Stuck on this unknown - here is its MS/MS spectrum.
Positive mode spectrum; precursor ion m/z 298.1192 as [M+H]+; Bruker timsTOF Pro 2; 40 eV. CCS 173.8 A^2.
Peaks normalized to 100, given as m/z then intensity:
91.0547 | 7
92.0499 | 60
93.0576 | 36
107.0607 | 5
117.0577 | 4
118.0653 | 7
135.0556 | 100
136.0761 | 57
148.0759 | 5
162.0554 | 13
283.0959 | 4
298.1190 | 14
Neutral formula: C16H15N3O3. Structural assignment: CC(C(=O)NCc1cccnc1)n1c(=O)oc2ccccc21.
